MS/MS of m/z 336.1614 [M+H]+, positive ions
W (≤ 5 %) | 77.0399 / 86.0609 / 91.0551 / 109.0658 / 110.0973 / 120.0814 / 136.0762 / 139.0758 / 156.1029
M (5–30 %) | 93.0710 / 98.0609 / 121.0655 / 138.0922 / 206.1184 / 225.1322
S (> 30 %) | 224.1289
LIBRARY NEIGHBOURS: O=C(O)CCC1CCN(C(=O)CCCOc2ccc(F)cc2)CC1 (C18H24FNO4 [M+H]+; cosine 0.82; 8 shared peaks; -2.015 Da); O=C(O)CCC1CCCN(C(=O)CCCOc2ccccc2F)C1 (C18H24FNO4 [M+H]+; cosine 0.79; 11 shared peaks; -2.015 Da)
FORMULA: C18H22FNO4
SMILES: O=C(O)C1CC12CCN(C(=O)CCCOc1cccc(F)c1)CC2
INSTRUMENT: Bruker timsTOF Pro 2
COLLISION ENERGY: 40 eV
CCS: 184.2
